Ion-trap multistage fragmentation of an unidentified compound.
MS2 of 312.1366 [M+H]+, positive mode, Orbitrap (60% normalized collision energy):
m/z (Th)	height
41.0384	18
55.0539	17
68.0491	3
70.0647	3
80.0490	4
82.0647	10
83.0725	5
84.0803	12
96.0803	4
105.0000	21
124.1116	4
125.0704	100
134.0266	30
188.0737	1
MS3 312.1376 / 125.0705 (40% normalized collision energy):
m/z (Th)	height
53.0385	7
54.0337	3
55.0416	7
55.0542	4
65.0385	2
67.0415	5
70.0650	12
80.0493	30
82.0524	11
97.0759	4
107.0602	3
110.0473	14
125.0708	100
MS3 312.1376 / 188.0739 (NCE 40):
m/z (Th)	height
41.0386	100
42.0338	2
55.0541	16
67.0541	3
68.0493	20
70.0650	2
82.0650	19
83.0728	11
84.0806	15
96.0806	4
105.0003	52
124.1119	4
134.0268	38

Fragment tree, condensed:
C14H22N3O3S+, minus C8H13NO2S gives C6H9N2O+
C14H22N3O3S+, minus C6H8N2O gives C8H14NO2S+
1. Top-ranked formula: C14H21N3O3S
2. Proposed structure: CCc1cnc(OC2CCN(S(=O)(=O)C3CC3)CC2)nc1
